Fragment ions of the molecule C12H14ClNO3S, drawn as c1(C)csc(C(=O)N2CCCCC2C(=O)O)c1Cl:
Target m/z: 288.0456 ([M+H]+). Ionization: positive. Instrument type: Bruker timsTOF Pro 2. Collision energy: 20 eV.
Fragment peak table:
84.0819 7 C5H10N+; 158.9672 100 C6H4ClOS+; 242.0412 12 C11H13ClNOS+; 288.0458 4 C12H15ClNO3S+
Collision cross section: 157.6
